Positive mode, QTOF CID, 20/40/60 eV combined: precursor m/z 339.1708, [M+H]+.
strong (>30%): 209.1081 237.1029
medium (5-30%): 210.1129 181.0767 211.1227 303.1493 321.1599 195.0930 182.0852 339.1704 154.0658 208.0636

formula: C20H22N2O3
smiles: CCn1c2ccccc2c2cc(NC(=O)C(O)C3(O)CCC3)ccc21
